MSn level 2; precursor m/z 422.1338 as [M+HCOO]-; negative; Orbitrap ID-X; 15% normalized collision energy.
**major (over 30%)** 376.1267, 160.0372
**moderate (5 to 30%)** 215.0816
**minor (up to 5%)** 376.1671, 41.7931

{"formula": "C19H18F3N3O2", "smiles": "O=C(NCC1CC(=O)N(c2ccccc2)C1)Nc1ccccc1C(F)(F)F"}
